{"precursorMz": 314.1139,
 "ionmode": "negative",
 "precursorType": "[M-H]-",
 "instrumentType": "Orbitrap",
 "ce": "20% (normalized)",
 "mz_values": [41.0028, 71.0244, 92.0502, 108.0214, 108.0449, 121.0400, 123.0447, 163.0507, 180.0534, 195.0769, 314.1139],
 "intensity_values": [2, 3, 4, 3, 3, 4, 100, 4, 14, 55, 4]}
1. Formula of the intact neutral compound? C16H17N3O4
2. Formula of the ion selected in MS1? C16H16N3O4-
3. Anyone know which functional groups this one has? amide; methoxy; urea; benzene ring
4. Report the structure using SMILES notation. COc1ccccc1OCC(=O)NNC(=O)Nc1ccccc1
5. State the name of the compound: 2-[(2-methoxyphenoxy)acetyl]-N-phenylhydrazinecarboxamide
